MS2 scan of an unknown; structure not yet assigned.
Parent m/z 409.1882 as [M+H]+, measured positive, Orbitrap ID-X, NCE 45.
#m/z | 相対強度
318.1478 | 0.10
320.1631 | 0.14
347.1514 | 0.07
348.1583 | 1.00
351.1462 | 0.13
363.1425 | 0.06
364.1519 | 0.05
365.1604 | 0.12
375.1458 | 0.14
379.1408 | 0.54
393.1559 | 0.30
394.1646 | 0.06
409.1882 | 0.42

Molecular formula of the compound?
C22H24N4O4
In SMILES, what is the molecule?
c1c(-c2cc(-c3ccncc3)nc(N3CCOCC3)n2)cc(OC)c(OC)c1OC
